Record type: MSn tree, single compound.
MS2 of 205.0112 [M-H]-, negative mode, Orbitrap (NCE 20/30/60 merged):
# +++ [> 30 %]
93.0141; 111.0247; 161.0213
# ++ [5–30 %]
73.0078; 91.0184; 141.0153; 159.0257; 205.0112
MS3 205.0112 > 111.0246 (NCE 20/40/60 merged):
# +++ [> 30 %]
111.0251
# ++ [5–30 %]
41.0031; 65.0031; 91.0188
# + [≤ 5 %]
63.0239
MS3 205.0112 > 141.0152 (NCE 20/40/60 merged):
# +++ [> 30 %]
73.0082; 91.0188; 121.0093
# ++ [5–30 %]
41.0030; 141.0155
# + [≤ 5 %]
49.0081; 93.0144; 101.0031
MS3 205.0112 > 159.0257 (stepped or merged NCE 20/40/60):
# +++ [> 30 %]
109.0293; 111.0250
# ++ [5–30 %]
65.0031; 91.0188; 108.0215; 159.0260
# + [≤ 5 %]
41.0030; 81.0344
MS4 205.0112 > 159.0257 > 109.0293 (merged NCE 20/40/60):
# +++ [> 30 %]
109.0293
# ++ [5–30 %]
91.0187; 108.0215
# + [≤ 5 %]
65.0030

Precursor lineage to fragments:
C8H4F3O3- -(C2F2O2)-> C6H4FO-
C8H4F3O3- -(CHFO2)-> C7H3F2O-
Suggest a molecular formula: C8H5F3O3
Structure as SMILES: O=C(O)c1ccc(OC(F)F)c(F)c1
Which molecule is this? 4-(difluoromethoxy)-3-fluorobenzoic acid
